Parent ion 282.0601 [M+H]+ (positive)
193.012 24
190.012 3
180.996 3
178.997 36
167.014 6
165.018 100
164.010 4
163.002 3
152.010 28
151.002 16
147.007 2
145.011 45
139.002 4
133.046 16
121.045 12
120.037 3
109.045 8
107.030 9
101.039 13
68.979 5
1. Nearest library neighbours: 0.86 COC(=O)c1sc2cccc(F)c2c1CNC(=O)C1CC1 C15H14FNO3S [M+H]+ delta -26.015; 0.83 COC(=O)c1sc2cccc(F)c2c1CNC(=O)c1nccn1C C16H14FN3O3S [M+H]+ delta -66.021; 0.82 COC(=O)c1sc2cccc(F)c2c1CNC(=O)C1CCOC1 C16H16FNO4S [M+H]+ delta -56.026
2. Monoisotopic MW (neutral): 281.0522
3. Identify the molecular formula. C13H12FNO3S
4. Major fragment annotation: 193.012 C10H6FOS+; 178.997 C9H4FOS+; 165.018 C9H6FS+; 152.010 C8H5FS+; 151.002 C8H4FS+
5. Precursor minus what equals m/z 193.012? C3H7NO2
6. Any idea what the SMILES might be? COC(=O)c1sc2cccc(F)c2c1CNC(C)=O
7. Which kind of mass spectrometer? Bruker timsTOF Pro 2
8. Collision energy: 60 eV
9. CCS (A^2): 154.2
